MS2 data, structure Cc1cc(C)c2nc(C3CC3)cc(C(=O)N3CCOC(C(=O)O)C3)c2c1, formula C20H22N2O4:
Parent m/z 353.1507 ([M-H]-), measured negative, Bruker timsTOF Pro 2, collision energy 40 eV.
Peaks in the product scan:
n | MZ | intensity
:--- | :--- | :---
1 | 283.1465 | 86
2 | 265.1350 | 57
3 | 196.1130 | 999
CCS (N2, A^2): 190.4
